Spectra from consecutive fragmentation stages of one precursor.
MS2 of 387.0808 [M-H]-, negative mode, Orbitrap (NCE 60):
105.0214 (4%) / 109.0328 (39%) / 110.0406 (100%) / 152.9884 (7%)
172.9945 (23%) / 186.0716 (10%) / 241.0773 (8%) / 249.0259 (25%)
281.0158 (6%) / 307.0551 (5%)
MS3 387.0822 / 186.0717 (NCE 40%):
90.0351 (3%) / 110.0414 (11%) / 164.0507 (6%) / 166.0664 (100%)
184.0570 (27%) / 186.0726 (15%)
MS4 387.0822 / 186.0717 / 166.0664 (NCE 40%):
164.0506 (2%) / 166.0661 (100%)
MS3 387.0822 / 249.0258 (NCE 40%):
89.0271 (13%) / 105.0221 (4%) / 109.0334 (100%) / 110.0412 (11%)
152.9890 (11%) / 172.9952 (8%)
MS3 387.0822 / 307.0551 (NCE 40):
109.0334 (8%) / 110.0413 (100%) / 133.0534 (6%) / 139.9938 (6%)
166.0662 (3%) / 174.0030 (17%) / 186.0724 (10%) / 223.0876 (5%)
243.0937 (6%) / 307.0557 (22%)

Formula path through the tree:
C19H16FN2O4S-, minus C2H5FO2 gives C17H11N2O2S-
formula: C19H17FN2O4S
smiles: CN(Cc1ccco1)C(=O)c1cccc(S(=O)(=O)Nc2ccccc2F)c1
